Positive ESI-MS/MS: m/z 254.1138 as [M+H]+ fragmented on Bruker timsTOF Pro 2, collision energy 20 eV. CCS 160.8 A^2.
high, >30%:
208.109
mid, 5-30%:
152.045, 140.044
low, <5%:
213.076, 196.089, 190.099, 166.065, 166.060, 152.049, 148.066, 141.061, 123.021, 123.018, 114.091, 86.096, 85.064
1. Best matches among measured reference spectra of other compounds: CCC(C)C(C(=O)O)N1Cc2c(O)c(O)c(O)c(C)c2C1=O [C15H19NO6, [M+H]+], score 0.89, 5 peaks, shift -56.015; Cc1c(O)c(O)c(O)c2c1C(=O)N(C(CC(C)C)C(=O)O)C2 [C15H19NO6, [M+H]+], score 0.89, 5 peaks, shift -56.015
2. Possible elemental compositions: C11H15N3O4 (+1.1 ppm), C11H18ClF2NO (+8.0 ppm), C10H18F2NO2P (+8.7 ppm); 15 CHNOPSFCl formulas within 10 ppm
3. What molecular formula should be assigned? C11H15N3O4
4. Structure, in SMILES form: CC(C)CC(NC(=O)c1ccc(=O)[nH]n1)C(=O)O
